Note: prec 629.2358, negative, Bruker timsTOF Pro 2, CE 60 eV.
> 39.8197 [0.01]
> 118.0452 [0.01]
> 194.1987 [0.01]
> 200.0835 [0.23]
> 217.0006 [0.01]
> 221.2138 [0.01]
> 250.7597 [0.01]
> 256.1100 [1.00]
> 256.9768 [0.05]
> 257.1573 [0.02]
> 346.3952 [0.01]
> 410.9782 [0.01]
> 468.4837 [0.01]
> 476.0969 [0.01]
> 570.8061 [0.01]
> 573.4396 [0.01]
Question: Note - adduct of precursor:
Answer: [2M-H]-
Question: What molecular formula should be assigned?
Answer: C16H17N3O4
Question: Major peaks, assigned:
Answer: 256.1100 C14H14N3O2-, 200.0835 C11H10N3O-
Question: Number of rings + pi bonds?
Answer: 10
Question: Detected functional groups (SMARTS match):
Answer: carboxylic acid, amide, benzene ring, pyrazole
Question: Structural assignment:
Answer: Cc1cc(OCC(=O)O)ccc1NC(=O)c1cnn(C2CC2)c1
